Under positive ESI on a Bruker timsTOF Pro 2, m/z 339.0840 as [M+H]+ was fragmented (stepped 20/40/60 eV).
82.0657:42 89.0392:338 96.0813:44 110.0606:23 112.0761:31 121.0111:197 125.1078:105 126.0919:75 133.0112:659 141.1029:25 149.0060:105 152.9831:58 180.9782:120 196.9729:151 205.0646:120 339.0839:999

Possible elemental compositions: C15H18N2O3S2 (+2.5 ppm), C11H16ClFN4O5 (-7.7 ppm), C12H19F5OS2 (-8.9 ppm); 107 CHNOPSFCl formulas within 10 ppm. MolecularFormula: C15H18N2O3S2. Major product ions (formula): 196.9729 C8H5O2S2+, 180.9782 C8H5OS2+, 133.0112 C8H5S+. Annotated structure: CN1CCC(CNS(=O)(=O)c2cc3ccccc3s2)CC1=O. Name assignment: N-[(1-methyl-2-oxopiperidin-4-yl)methyl]-1-benzothiophene-2-sulfonamide.
